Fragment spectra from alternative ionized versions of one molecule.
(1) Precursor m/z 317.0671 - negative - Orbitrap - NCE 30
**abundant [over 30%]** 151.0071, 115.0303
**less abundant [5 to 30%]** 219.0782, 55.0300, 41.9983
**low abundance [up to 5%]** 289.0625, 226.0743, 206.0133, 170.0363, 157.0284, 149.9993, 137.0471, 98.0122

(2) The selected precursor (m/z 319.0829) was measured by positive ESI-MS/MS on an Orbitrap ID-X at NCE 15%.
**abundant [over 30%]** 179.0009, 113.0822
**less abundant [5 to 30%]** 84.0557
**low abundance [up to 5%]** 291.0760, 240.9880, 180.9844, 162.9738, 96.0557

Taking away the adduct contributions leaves 318.0744 from 317.0671 as [M-H]-, 318.0756 from 319.0829 as [M+H]+.
Formula: C12H11ClN8O
Fragments: from the [M+H]+ precursor, 113.0822 C4H9N4+; 96.0557 C4H6N3+; 84.0557 C3H6N3+
Smiles: Cn1cnnc1CNC(=O)c1ccc(-n2cnnn2)cc1Cl
